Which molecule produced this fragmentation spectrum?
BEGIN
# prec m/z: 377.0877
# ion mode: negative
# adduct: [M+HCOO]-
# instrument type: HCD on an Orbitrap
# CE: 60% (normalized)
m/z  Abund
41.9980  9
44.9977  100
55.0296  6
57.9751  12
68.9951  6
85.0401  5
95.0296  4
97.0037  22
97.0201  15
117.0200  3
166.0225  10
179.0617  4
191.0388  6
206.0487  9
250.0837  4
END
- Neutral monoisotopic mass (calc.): 332.0896
- Which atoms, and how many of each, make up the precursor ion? C14H13F4N4O4-
- Peak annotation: 191.0388 C5H5F2N4O2-, 68.9951 CF3-, 41.9980 CNO-
- Which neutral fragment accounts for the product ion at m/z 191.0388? C9H8F2O2
- Structurally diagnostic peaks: 41.9980 = cyanate
- Empirical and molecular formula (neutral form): C13H12F4N4O2
- Substructures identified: amide; benzene ring; trifluoromethyl; aryl fluoride
- SMILES: Cn1c(C(F)(F)F)nn(CC(=O)NCc2ccc(F)cc2)c1=O
